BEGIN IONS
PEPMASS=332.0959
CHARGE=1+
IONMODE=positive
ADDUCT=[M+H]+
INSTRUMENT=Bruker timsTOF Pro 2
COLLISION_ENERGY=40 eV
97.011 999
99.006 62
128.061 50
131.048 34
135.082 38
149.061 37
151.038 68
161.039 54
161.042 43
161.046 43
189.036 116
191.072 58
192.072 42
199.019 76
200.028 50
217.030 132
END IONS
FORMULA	C17H17NO4S
FRAGMENTS	217.030 C12H9O2S+; 189.036 C11H9OS+; 97.011 C5H5S+
RDBE	10
SMILES	O=C(O)C1CCCN1C(=O)c1cccc(OCc2cccs2)c1
NAME	(2R)-1-{3-[(thiophen-2-yl)methoxy]benzoyl}pyrrolidine-2-carboxylic acid
